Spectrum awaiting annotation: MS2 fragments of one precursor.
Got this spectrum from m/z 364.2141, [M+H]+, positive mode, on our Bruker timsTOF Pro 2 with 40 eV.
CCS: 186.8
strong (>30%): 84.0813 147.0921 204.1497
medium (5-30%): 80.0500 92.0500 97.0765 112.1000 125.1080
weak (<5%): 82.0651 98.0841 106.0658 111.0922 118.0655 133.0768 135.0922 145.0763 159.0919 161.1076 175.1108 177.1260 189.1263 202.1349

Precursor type [M+H]+; M(neutral) = 364.2141 - 1.0073 = 363.2068 Da.
Formula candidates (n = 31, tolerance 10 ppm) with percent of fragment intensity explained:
C18H26FN5O2 -0.6 ppm, 100%
C19H30N3O2P -2.0 ppm, 100%
C21H25N5O +2.5 ppm, 100%
Candidate C21H25N5O preferred (+2.5 ppm, RDBE 12); candidates such as C18H26FN5O2 achieve the same coverage only with more heteroatom kinds.
So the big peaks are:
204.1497 C12H18N3+, loss of C9H8N2O
147.0921 C9H11N2+, loss of C12H15N3O
112.1000 C6H12N2+, loss of C15H14N3O
92.0500 C6H6N+, loss of C15H20N4O
84.0813 C5H10N+, loss of C16H16N4O
Possible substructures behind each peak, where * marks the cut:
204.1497 *C(C)N1CCN(Cc2ccncc2)CC1
112.1000 *C(C)N1CCN(*)CC1
92.0500 *Cc1ccncc1
Record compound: 1-{1-[3-(4-methylphenyl)-1,2,4-oxadiazol-5-yl]ethyl}-4-[(pyridin-4-yl)methyl]piperazine [C21H25N5O] Cc1ccc(-c2noc(C(C)N3CCN(Cc4ccncc4)CC3)n2)cc1
